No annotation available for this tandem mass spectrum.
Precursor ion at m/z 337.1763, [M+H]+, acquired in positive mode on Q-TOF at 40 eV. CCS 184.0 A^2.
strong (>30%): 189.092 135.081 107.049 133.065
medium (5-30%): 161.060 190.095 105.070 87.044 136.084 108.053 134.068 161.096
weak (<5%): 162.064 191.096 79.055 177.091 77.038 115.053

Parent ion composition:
C17H25N2O5+
Which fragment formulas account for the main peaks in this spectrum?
189.092 C12H13O2+, 135.081 C9H11O+, 107.049 C7H7O+
Loss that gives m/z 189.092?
C5H12N2O3
What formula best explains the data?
C17H24N2O5
Give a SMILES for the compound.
CCOc1ccc(CC(CNC(=O)C2COCCO2)C(N)=O)cc1
